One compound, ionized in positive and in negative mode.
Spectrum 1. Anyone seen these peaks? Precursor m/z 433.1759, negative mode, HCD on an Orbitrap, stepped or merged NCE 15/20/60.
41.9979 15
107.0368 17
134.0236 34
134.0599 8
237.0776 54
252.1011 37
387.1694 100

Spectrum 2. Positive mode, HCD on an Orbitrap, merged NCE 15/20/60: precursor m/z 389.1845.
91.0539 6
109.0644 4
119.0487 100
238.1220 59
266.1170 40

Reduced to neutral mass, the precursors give 388.1777 from 433.1759 as [M+HCOO]-; 388.1772 from 389.1845 as [M+H]+.
1. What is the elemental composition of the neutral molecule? C24H24N2O3
2. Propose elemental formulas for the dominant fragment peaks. from the [M+HCOO]- precursor, 387.1694 C24H23N2O3-; 252.1011 C16H14NO2-; 134.0236 C7H4NO2-; 107.0368 C6H5NO-; 41.9979 CNO-
3. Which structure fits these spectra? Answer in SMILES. COc1ccc(NC(=O)C(Cc2ccccc2)NC(=O)c2ccc(C)cc2)cc1
